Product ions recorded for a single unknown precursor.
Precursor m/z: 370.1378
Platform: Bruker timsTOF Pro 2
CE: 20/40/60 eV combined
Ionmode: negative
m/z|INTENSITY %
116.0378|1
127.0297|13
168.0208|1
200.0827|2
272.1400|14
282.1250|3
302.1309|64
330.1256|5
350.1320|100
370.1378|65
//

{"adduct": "[M-H]-", "formula": "C17H20F3N3O3", "smiles": "CCN(CC1CCOC1)C(=O)c1ccc2c(c1)[nH]c(=O)n2CC(F)(F)F", "name": "N-ethyl-2-oxo-N-[(oxolan-3-yl)methyl]-1-(2,2,2-trifluoroethyl)-2,3-dihydro-1H-1,3-benzodiazole-5-carboxamide"}
